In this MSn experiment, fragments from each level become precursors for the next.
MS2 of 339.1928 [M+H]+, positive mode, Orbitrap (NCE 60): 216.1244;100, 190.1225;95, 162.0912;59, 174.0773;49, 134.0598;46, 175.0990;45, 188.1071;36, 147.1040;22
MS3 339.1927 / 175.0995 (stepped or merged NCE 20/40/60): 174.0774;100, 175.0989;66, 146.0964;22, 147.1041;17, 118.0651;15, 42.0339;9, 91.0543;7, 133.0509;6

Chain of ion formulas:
C18H23N6O+, minus C7H10N5 gives C11H13NO+
- Neutral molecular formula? C18H22N6O
- Connectivity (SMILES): COc1cccc(N2CCCC(Nc3ncnc4c3cnn4C)C2)c1
